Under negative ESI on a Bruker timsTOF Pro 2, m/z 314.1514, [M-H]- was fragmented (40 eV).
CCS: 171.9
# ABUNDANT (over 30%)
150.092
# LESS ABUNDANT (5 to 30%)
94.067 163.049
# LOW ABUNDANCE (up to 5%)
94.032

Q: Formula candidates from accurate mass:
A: C17H21N3O3 (+1.2 ppm), C9H25N5O5S (+3.3 ppm), C11H23F2N3O5 (-6.0 ppm), C10H26FN5OS2 (+7.6 ppm), C15H20F3N3O (+9.0 ppm); 34 CHNOPSFCl formulas within 10 ppm
Q: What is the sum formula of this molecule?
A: C17H21N3O3
Q: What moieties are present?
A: amide; pyridine
Q: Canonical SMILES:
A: Cc1cc(CNC(=O)c2noc3c2CC(C)(C)CC3)cc(=O)[nH]1
